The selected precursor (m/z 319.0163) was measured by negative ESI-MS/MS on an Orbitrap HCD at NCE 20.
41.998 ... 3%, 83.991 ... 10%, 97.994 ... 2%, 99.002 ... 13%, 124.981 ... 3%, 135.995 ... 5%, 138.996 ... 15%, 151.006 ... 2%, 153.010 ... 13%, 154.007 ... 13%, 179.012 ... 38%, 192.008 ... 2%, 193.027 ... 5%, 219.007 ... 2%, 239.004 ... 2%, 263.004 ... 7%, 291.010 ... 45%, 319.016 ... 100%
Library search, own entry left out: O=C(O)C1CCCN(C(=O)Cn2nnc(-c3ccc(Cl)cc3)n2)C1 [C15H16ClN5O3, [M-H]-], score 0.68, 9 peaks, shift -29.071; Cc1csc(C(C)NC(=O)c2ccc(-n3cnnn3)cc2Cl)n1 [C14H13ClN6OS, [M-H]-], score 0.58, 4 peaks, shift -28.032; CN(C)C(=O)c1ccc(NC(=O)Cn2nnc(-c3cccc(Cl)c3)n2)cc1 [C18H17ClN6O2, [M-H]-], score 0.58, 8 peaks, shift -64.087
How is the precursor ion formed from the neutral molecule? [M-H]-
Exact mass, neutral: 320.0247
Formulas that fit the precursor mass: C8H14ClFN2O6S (-2.9 ppm), C12H9ClN6OS (-3.5 ppm), C15H10FO5P (-4.4 ppm); 50 CHNOPSFCl formulas within 5 ppm
Anyone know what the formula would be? C12H9ClN6OS
Which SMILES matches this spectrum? O=C(Cn1nnnc1-c1ccc(Cl)cc1)Nc1nccs1
